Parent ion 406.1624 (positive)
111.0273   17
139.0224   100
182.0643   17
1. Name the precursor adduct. [M+H]+
2. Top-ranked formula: C20H27N3O2S2
3. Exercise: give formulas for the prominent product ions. 182.0643 C9H12NOS+; 139.0224 C7H7OS+; 111.0273 C6H7S+
4. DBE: 9
5. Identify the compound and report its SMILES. Cc1scc(C(=O)NCCN2CCN(C(=O)c3csc(C)c3C)CC2)c1C
6. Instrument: Bruker timsTOF Pro 2
7. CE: 60 eV
8. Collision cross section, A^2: 207.6
